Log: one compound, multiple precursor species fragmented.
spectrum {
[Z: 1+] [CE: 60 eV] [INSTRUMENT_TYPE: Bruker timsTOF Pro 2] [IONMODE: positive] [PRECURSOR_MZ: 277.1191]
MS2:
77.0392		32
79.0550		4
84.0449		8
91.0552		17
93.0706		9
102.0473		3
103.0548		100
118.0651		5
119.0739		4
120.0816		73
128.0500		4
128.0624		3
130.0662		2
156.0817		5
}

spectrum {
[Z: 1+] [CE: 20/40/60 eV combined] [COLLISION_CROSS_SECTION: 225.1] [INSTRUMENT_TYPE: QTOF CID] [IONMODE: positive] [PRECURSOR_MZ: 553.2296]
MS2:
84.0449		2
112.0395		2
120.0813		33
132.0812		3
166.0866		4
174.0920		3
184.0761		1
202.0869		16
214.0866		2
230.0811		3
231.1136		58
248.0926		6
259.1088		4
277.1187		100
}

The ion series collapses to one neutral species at 276.1118 from 277.1191 as [M+H]+, 276.1112 from 553.2296 as [2M+H]+.
1. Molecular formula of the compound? C14H16N2O4
2. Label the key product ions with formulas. from the [2M+H]+ precursor, 277.1187 C14H17N2O4+, 248.0926 C13H14NO4+, 231.1136 C13H15N2O2+, 202.0869 C12H12NO2+, 120.0813 C8H10N+
3. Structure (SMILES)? O=C(NC(Cc1ccccc1)C(=O)O)C1CNC(=O)C1
